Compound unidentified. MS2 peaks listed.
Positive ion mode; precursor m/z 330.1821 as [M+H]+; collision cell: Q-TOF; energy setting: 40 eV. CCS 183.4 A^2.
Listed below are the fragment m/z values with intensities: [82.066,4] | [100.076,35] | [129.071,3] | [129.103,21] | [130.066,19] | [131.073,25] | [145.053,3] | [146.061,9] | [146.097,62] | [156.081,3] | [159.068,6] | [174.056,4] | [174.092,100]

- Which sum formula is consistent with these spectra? C18H23N3O3
- SMILES: CCNC(=O)C1CN(C(=O)Cc2c[nH]c3cccc(OCC)c23)C1
